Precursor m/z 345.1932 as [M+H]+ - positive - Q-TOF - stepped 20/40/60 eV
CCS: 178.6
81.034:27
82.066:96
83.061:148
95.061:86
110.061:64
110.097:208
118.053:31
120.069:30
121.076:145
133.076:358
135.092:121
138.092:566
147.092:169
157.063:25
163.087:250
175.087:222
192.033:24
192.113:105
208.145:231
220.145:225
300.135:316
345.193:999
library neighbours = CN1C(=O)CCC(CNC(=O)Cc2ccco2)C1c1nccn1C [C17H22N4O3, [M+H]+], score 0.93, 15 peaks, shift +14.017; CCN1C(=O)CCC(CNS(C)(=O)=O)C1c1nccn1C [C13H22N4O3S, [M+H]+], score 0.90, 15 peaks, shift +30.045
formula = C18H24N4O3
fragments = 300.135 C16H18N3O3+; 138.092 C8H12NO+; 133.076 C8H9N2+
smiles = CCN1C(=O)CCC(CNC(=O)Cc2ccco2)C1c1nccn1C
